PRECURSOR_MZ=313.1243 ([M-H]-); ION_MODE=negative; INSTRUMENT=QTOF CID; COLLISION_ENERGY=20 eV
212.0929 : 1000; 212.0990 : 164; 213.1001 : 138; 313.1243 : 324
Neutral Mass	314.1314
Candidate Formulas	C15H18N6S (+0.7 ppm), C11H21ClF2N4O2 (-1.7 ppm), C17H18F4O (+7.0 ppm); 45 CHNOPSFCl formulas within 10 ppm
Formula	C15H18N6S
Precursor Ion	C15H17N6S-
Smiles	CC(C)c1nsc(NCc2cccc(Cn3cncn3)c2)n1
